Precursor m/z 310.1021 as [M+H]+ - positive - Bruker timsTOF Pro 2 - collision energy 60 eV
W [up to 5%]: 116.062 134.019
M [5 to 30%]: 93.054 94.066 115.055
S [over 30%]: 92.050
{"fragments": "94.066 C6H8N+; 92.050 C6H6N+", "formula": "C17H15N3OS", "rdbe": "12", "smiles": "Cc1cccc(C(=O)Nc2nc(C)c(-c3ccccc3)s2)n1"}
